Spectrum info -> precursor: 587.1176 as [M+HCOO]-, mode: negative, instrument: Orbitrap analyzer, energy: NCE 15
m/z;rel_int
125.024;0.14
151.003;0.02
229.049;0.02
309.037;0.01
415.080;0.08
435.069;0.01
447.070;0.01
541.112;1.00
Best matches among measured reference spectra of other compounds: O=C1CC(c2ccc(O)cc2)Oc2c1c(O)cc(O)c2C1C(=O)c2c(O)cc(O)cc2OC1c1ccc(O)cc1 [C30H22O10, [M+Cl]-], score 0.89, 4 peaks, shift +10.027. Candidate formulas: C25H26Cl2F2N2O5 (+1.3 ppm), C37H19ClN2O (+1.5 ppm), C15H31N2O15PS (+2.1 ppm), C30H22O10 (-3.5 ppm); 353 CHNOPSFCl formulas within 5 ppm. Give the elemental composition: C30H22O10. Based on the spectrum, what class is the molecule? Biflavonoids and polyflavonoids. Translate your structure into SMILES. O=C1c2c(O)cc(O)cc2OC(c2ccc(O)cc2)C1C1C(=O)c2c(O)cc(O)cc2OC1c1ccc(O)cc1. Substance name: Chamaejasmine. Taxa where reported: Stellera chamaejasme, Wikstroemia sikokiana and 6 more.
